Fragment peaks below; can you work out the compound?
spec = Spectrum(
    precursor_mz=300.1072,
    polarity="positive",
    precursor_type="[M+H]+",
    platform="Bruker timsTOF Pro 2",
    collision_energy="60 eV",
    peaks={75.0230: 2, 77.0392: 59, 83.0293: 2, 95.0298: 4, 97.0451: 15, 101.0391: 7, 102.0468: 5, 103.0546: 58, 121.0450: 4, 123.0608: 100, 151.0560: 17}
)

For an [M+H]+ ion, the uncharged species has mass 300.1072 - 1.0073 = 299.0999 Da.
Formula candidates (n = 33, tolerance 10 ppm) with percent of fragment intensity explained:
C14H16ClF2N3 -0.5 ppm, 100%
C12H12F3N5O +1.8 ppm, 100%
C14H18FNO3S +2.6 ppm, 100%
C15H11F2N5 +5.6 ppm, 100%
C12H15F2N5S -5.7 ppm, 100%
Equal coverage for C14H18FNO3S and C15H11F2N5 in the MS/MS; the formula we report is C14H18FNO3S (+2.6 ppm, RDBE 6).
MS2 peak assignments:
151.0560 C9H8FO+, loss of C5H11NO2S
123.0608 C8H8F+, loss of C6H11NO3S
121.0450 C8H6F+, loss of C6H13NO3S
103.0546 C8H7+, loss of C6H12FNO3S
102.0468 C8H6+, loss of C6H13FNO3S
101.0391 C8H5+, loss of C6H14FNO3S
Fragment-to-structure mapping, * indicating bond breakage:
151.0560 *C(=O)c1c(C)cc(F)cc1C
123.0608 *c1c(C)cc(F)cc1C
121.0450 *c1c(C)cc(F)cc1C
103.0546 *c1cc(C)c(*)c(C)c1
Identified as C(NC(=O)c1c(C)cc(F)cc1C)C1CCCS1(=O)=O (molecular formula C14H18FNO3S).
Stereochemistry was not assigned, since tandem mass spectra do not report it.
